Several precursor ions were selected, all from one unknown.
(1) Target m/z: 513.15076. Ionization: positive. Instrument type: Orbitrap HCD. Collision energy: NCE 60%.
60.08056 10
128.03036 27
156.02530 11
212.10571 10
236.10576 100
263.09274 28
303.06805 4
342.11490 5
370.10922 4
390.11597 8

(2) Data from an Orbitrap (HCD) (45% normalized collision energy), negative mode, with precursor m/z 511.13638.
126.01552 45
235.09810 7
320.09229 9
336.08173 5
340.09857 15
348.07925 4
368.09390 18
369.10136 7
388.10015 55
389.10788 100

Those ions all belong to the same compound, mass 512.1435 from 513.15076 as [M+H]+; 512.1437 from 511.13638 as [M-H]-.
Neutral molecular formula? C24H22F2N6O3S. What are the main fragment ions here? from the [M+H]+ precursor, 390.11597 C21H14F2N5O+; 263.09274 C15H11N4O+; 156.02530 C7H4F2NO+; 128.03036 C6H4F2N+; 60.08056 C3H10N+. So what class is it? Organic oxygen compounds > Organooxygen compounds > Carbonyl compounds. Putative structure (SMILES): C(=O)(c1c(F)ccc(NS(=O)(=O)N(C)CC)c1F)c1c[nH]c2ncc(-c3cnc(C4CC4)nc3)cc12.
